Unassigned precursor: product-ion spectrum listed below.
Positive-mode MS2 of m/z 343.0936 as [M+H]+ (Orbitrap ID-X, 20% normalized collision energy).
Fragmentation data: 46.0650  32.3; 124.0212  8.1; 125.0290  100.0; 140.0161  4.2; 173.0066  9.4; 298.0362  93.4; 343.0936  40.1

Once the [M+H]+ adduct is accounted for, M = 343.0936 - 1.0073 = 342.0863 Da.
formula_candidates=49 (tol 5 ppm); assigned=C15H19FN2O2S2; error=-2.6 ppm; rdbe=7
The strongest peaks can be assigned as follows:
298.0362 C13H13FNO2S2+, loss of dimethylamine or ethylamine (C2H7N)
173.0066 C7H6FO2S+, loss of C8H14N2S
125.0290 C6H7NS+, loss of C9H13FNO2S
124.0212 C6H6NS+, loss of C9H14FNO2S
46.0650 C2H8N+, loss of C13H12FNO2S2
Substructures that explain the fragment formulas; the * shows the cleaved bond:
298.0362 *C(CNS(=O)(=O)c1ccc(F)c(C)c1)c1ccsc1
173.0066 *S(=O)(=O)c1ccc(F)c(C)c1
It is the C15H19FN2O2S2 compound drawn as Cc1cc(S(=O)(=O)NCC(c2ccsc2)N(C)C)ccc1F.
